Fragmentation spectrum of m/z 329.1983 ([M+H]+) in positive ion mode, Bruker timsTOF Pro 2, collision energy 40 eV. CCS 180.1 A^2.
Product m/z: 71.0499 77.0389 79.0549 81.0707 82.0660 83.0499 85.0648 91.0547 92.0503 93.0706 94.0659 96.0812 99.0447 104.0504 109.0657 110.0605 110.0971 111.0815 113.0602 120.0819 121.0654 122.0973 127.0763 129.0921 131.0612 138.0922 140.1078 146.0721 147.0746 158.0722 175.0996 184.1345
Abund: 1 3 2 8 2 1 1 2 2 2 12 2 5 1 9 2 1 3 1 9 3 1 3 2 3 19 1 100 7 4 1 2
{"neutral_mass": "328.1899", "precursor_ion": "C18H25N4O2+", "fragments": "158.0722 C9H8N3+, 146.0721 C8H8N3+, 138.0922 C8H12NO+, 120.0819 C8H10N+, 109.0657 C7H9O+, 99.0447 C5H7O2+, 94.0659 C6H8N+, 81.0707 C6H9+", "diagnostic_ions": "77.0389 = phenyl", "formula": "C18H24N4O2", "rdbe": "9", "groups": "secondary amine, benzene ring", "smiles": "CCOC1CC(NCc2nncn2-c2ccccc2)C12CCCO2"}
